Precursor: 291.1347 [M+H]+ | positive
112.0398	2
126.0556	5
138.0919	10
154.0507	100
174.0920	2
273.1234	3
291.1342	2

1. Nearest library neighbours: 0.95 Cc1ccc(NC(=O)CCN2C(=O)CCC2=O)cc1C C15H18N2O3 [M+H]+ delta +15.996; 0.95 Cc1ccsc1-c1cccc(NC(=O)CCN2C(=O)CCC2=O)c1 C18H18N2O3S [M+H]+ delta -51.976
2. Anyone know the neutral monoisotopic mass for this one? 290.1267
3. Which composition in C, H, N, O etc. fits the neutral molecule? C15H18N2O4
4. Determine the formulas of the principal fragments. 273.1234 C15H17N2O3+; 154.0507 C7H8NO3+; 138.0919 C8H12NO+; 126.0556 C6H8NO2+
5. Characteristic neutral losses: H2O (water) to 273.1234
6. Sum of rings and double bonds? 8
7. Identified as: 3-(2,5-dioxopyrrolidin-1-yl)-N-(2-methoxy-5-methylphenyl)propanamide
8. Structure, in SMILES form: COc1ccc(C)cc1NC(=O)CCN1C(=O)CCC1=O
9. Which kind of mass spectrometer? Bruker timsTOF Pro 2
10. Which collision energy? 20 eV
11. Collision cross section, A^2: 169.1
